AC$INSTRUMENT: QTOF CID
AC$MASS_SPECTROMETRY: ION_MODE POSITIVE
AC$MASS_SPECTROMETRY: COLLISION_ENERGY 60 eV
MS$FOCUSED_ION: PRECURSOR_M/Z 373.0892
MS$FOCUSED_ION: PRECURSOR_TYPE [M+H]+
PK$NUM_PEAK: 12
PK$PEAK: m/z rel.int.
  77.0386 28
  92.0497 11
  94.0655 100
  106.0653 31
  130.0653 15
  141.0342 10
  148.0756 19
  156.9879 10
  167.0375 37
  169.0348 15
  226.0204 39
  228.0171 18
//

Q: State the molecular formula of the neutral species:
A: C18H17ClN4OS
Q: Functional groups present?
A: amide, thioether, benzene ring, aryl chloride
Q: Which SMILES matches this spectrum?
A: Cc1ccc(-n2cnnc2SCCC(=O)Nc2ccccc2)cc1Cl
